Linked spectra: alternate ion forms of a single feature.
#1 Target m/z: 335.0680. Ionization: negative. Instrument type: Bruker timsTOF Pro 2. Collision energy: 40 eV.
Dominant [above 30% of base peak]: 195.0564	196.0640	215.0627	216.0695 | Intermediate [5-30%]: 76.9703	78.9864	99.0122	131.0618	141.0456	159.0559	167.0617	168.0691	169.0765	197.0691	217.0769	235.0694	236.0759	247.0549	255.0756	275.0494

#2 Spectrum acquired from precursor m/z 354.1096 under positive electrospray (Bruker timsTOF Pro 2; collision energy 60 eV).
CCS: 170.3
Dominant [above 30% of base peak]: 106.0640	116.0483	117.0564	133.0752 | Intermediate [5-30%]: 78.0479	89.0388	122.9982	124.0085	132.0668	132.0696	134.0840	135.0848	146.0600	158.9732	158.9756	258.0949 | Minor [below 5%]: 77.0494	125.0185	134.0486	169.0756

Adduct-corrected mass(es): 336.0753 from 335.0680 as [M-H]-, 336.0758 from 354.1096 as [M+NH4]+.
Chemical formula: C13H15F3N2O3S. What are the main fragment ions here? from the [M-H]- precursor, 247.0549 C12H11N2O2S-, 215.0627 C12H8FN2O-, 167.0617 C11H7N2-, 159.0559 C9H7N2O-, 78.9864 CH3O2S-. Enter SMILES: O=S(C)(=O)N1CCc2c(NC(=O)CCC(F)(F)F)cccc21.
